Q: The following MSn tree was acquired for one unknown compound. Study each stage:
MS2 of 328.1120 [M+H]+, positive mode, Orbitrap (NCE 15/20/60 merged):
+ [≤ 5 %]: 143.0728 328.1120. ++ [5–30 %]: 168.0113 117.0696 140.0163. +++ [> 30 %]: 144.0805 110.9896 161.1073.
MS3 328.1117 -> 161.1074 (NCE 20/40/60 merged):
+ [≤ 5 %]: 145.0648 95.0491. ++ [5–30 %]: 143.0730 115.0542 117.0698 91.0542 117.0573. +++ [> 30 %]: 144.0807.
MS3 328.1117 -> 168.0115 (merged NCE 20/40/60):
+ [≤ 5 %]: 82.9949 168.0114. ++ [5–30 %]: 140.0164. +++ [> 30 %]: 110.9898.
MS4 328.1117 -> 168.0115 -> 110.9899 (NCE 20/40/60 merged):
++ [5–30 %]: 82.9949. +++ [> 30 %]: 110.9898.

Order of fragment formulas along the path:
C17H18N3O2S+ -(C7H5NO2S)-> C10H13N2+
C17H18N3O2S+ -(C10H12N2)-> C7H6NO2S+ -(C2H3NO)-> C5H3OS+
1. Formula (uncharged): C17H17N3O2S
2. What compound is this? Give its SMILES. O=C(CNC(=O)c1cccs1)NCCc1c[nH]c2ccccc12
